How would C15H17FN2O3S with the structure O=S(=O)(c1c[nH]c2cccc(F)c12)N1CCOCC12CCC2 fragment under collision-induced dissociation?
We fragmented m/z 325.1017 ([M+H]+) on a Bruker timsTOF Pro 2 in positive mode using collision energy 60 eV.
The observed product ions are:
strong (>30%): 150.036
medium (5-30%): 134.041 [C8H5FN+] 107.030 122.041 95.030 123.025
weak (<5%): 75.024 102.034
